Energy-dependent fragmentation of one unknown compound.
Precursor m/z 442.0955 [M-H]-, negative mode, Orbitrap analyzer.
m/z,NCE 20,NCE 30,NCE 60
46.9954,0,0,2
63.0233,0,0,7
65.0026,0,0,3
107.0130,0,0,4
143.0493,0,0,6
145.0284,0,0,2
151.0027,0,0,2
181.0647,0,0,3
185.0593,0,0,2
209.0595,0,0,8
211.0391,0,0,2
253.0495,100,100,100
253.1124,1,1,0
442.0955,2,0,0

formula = C22H21NO7S
smiles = CSCCC(NC(=O)COc1cc(O)c2c(=O)cc(-c3ccccc3)oc2c1)C(=O)O
